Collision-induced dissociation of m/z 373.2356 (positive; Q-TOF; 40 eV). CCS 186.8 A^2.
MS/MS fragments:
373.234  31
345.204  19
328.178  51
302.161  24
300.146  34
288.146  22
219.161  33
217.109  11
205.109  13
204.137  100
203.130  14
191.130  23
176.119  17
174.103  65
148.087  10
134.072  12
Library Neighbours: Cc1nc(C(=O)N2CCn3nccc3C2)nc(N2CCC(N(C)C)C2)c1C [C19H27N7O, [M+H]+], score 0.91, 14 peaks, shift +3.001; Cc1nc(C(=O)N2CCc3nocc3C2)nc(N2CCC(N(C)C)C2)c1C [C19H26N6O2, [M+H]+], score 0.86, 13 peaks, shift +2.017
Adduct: [M+H]+
Formula: C19H28N6O2
Fragments: 328.178 C17H22N5O2+; 302.161 C15H20N5O2+; 300.146 C15H18N5O2+; 219.161 C12H19N4+; 174.103 C10H12N3+
Smiles: Cc1cc(CN(C)C(=O)c2nc(C)c(C)c(N3CCC(N(C)C)C3)n2)no1
